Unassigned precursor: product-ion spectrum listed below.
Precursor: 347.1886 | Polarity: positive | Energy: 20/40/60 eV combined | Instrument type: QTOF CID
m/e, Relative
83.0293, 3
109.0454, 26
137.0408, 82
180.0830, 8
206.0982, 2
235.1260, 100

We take [M+H]+, so the intact neutral weighs 347.1886 - 1.0073 = 346.1813 Da.
Got 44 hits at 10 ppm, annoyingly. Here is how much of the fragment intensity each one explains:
C11H23FN10S +0.4 ppm, 100%
C15H24F2N4O3 -0.9 ppm, 100%
C18H23FN4O2 +2.4 ppm, 100%
C13H24ClFN8 +4.8 ppm, 100%
C11H20F2N10O +6.8 ppm, 100%
Both C18H23FN4O2 and C11H23FN10S annotate the same product ions, yet the formula is C18H23FN4O2 (+2.4 ppm, RDBE 9).
Candidate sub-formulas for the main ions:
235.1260 C13H16FN2O+, loss of C5H8N2O
180.0830 C10H11FNO+, loss of C8H13N3O
137.0408 C8H6FO+, loss of C10H18N4O
109.0454 C7H6F+, loss of C11H18N4O2; fluorobenzyl
Annotated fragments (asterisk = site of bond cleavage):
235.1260 *CN1CCN(C(=O)c2ccc(C)c(F)c2)CC1
137.0408 *C(=O)c1ccc(C)c(F)c1
109.0454 *c1ccc(C)c(F)c1
The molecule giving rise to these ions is CCCc1noc(CN2CCN(C(=O)c3ccc(C)c(F)c3)CC2)n1 (C18H23FN4O2).
